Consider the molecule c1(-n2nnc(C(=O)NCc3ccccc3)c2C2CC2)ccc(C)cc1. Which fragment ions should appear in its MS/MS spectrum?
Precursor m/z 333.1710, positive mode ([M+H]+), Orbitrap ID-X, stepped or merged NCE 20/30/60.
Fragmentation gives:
-----
91.0540 ... 100
158.0600 ... 25
333.1708 ... 21
159.0916 ... 13
172.1120 ... 11
198.0913 ... 10
158.0964 ... 9
170.0964 ... 9
144.0807 ... 5
154.0651 ... 5
155.0729 ... 5
277.1338 ... 5
200.1069 ... 4
65.0384 ... 3
128.0620 ... 3
157.0886 ... 3
199.0865 ... 3
305.1649 ... 2
131.0853 ... 2
-----
